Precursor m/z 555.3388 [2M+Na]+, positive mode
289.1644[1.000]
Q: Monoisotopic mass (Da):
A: 266.1743
Q: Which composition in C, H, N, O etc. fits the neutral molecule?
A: C13H22N4O2
Q: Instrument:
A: Bruker timsTOF Pro 2
Q: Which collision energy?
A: 40 eV
Q: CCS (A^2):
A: 256.1
